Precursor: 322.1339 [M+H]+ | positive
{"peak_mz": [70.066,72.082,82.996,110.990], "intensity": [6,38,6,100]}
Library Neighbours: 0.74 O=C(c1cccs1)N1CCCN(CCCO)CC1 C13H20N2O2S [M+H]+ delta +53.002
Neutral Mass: 321.1259
Candidate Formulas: C8H18F3N5O5 (+1.9 ppm), C14H19N5O2S (+2.1 ppm), C13H24ClN3O2S (-3.6 ppm), C7H19F3N7O2P (-7.4 ppm), C15H20N3O3P (+7.5 ppm); 46 CHNOPSFCl formulas within 10 ppm
Formula: C14H19N5O2S
Fragments: 110.990 C5H3OS+, 82.996 C4H3S+, 72.082 C4H10N+, 70.066 C4H8N+
Smiles: CN(C)CCn1ccc(NC(=O)CNC(=O)c2cccs2)n1
Name: N-{1-[2-(dimethylamino)ethyl]-1H-pyrazol-3-yl}-2-[(thiophen-2-yl)formamido]acetamide
Instrument: Bruker timsTOF Pro 2
Collision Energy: 60 eV
Ccs: 177.5
